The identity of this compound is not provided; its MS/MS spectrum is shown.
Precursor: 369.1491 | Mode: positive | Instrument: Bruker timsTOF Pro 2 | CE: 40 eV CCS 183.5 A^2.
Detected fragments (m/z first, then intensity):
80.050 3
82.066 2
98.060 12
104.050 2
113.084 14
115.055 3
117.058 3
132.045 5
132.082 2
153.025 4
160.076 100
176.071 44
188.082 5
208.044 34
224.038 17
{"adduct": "[M+H]+", "neutral_mass": "368.1406", "precursor_ion": "C17H25N2O5S+", "fragments": "224.038 C10H10NO3S+; 208.044 C10H10NO2S+; 160.076 C10H10NO+; 153.025 C7H7NOS+; 132.045 C8H6NO+; 113.084 C6H11NO+; 98.060 C5H8NO+; 80.050 C5H6N+", "formula": "C17H24N2O5S", "rdbe": "7", "groups": "lactam; methoxy; sulfonamide; benzene ring; pyrrolidine", "smiles": "COCC1CC(OC)CN1S(=O)(=O)c1ccc(N2CCCC2=O)cc1"}
